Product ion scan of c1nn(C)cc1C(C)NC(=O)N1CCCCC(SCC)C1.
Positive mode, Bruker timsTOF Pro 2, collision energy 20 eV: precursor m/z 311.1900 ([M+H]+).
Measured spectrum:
	83.061 = 2 <C4H7N2+>
	109.077 = 42 <C6H9N2+>
	124.076 = 4 <C7H10NO+>
	158.064 = 10 <C7H12NOS+>
	158.100 = 4 <C8H16NS+>
	160.116 = 4 <C8H18NS+>
	186.095 = 100 <C9H16NOS+>
	203.122 = 5 <C9H19N2OS+>
	229.138 = 3 <C11H21N2OS+>
